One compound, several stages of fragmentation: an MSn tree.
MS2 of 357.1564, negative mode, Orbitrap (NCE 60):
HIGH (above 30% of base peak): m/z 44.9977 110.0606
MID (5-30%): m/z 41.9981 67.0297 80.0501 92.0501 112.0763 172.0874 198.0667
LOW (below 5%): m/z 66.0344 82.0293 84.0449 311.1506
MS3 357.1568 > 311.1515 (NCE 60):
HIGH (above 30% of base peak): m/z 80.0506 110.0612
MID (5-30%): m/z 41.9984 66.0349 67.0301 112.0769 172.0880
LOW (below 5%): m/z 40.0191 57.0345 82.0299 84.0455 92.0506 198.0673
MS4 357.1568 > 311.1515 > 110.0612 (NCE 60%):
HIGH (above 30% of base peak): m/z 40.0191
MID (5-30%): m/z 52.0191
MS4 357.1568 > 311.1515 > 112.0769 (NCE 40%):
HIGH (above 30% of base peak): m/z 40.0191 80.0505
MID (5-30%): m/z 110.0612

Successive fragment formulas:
C18H21N4O4- -(CH2O2)-> C17H19N4O2- -(C11H11N3O)-> C6H8NO-
C18H21N4O4- -(CH2O2)-> C17H19N4O2- -(C11H9N3O)-> C6H10NO-
adduct: [M+HCOO]-
formula: C17H20N4O2
smiles: O=C(Nc1cccc(Cn2cccn2)c1)N1C2CCC1COC2
